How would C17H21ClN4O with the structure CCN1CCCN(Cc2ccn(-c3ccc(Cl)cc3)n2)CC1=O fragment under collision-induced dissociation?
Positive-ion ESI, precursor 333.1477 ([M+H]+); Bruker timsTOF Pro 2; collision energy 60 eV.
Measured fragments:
strong (>30%): 111.0003 [C6H4Cl+] 129.0583 151.0190 155.0611 [C10H7N2+] 156.0688 [C10H8N2+] 191.0381 [C10H8ClN2+]
medium (5-30%): 128.0508 [C9H6N+] 138.0115 150.0119 164.0273
weak (<5%): 102.0468 123.0006
